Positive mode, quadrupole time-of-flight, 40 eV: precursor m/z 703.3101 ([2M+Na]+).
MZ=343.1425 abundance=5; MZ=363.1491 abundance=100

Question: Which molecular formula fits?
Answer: C17H22F2N2O3
